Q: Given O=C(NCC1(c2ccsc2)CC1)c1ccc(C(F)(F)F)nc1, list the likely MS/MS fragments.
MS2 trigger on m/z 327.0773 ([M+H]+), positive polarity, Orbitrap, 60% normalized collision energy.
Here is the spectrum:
strong (>30%): 97.0102 109.0100 164.0314 174.0162 189.0462
